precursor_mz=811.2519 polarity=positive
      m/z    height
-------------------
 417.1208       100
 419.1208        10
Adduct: [2M+Na]+
Formula: C17H22N4O5S
Instrument: Bruker timsTOF Pro 2
Collision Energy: 40 eV
Ccs: 281.9
